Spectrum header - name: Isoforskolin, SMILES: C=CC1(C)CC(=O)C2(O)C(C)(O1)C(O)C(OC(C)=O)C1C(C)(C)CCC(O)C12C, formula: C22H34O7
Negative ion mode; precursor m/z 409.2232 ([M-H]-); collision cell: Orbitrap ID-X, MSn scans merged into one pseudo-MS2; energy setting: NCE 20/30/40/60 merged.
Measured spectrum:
ions = {153.092: (100, "C9H13O2-"), 125.097: (70, "C8H13O-"), 205.123: (60, "C13H17O2-"), 135.081: (39, "C9H11O-"), 59.013: (37, "C2H3O2-"), 349.203: (31, "C20H29O5-"), 161.133: (17, "C12H17-"), 331.192: (17, "C20H27O4-")}
